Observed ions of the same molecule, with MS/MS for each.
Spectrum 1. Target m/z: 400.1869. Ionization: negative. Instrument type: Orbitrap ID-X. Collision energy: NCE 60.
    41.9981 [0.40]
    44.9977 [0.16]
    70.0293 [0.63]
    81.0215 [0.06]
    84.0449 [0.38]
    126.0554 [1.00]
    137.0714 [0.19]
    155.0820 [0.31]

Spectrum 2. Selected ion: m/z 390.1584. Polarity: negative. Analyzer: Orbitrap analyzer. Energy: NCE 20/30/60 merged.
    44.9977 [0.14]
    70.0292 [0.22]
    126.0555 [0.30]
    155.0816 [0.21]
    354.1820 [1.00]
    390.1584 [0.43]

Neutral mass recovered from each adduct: 355.1887 from 400.1869 as [M+HCOO]-, 355.1890 from 390.1584 as [M+Cl]-.
{"formula": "C20H25N3O3", "fragments": "from the [M+Cl]- precursor, 354.1820 C20H24N3O3-, 155.0816 C7H11N2O2-, 126.0555 C6H8NO2-, 70.0292 C3H4NO-", "smiles": "C1(NC(=O)C2(C)CCC(=O)NC2)CC(=O)N(C2CC2c2ccccc2)C1"}
